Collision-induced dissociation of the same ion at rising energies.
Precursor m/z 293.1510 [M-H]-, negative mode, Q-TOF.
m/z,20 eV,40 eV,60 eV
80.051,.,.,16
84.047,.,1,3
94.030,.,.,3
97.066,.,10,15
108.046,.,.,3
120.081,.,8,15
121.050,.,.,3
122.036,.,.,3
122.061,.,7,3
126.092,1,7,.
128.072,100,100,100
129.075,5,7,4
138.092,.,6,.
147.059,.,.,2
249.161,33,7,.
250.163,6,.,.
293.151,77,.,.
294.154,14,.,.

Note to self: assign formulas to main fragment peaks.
249.161 C14H21N2O2-, 128.072 C6H10NO2-, 120.081 C8H10N-, 97.066 C6H9O-, 80.051 C5H6N-
State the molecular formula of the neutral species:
C15H22N2O4
Suggested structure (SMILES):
Cc1noc(C)c1C(C)CC(=O)N1CCCC(C(=O)O)C1
